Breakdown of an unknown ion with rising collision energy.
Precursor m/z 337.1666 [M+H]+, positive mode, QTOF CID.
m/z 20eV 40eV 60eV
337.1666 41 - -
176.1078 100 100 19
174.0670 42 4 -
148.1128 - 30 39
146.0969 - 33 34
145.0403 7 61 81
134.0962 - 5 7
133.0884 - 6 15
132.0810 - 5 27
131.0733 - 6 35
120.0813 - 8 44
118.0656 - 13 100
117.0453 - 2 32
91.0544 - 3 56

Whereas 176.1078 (C11H14NO+) is the most intense fragment under gentle conditions, 118.0656 (C8H8N+) prevails under harsh ones.
1. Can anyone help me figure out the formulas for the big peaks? 176.1078 C11H14NO+; 174.0670 C9H8N3O+; 148.1128 C10H14N+; 146.0969 C10H12N+; 145.0403 C8H5N2O+; 133.0884 C9H11N+; 132.0810 C9H10N+; 131.0733 C9H9N+
2. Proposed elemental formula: C19H20N4O2
3. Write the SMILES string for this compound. O=C(NCc1ccccc1N1CCOCC1)c1cn2ccccc2n1
